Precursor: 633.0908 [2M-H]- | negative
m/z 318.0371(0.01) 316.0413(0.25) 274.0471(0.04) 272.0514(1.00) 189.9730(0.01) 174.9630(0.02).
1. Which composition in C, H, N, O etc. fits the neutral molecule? C13H16ClNO4S
2. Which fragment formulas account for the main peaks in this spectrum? 316.0413 C13H15ClNO4S-, 272.0514 C12H15ClNO2S-
3. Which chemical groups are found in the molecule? carboxylic acid, sulfonamide, benzene ring, pyrrolidine, aryl chloride
4. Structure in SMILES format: CCC1C(C(=O)O)CCN1S(=O)(=O)c1cccc(Cl)c1
5. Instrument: Bruker timsTOF Pro 2
6. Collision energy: 40 eV
7. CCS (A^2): 230.2
